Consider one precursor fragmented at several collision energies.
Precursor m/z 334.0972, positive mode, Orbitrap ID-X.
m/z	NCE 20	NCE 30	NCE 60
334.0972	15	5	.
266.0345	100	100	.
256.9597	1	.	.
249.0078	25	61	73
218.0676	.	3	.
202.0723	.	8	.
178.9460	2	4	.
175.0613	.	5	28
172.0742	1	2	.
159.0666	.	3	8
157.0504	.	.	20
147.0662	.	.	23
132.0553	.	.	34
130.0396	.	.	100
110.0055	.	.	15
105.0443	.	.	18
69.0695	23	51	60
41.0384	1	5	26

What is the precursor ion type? [M+H]+. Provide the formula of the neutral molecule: C14H15N5O3S. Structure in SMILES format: CC1(NC(=O)c2ccc3c(c2)S(=O)(=O)Nc2ncnn2-3)CCC1.
